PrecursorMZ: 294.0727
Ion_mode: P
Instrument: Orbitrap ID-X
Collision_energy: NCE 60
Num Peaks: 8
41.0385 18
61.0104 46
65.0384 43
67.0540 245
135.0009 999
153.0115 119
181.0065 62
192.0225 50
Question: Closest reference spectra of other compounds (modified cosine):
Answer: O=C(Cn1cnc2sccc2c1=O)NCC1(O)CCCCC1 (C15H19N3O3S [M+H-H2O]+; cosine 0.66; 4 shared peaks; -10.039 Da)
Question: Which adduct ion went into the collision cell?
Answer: [M+H]+
Question: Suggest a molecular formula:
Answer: C13H15N3OS2
Question: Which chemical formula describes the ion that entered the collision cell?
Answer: C13H16N3OS2+
Question: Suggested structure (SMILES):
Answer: CSCC1CCCN1C(=O)c1ncnc2sccc12
